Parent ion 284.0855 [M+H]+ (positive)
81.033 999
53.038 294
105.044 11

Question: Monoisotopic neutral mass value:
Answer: 283.0779
Question: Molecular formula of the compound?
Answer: C15H13N3OS
Question: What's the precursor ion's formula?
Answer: C15H14N3OS+
Question: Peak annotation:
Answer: 81.033 C5H5O+; 53.038 C4H5+
Question: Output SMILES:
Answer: Cc1cc(SCc2ccco2)nc(-c2ccccn2)n1
Question: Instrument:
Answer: Orbitrap ID-X
Question: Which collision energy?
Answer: NCE 60%
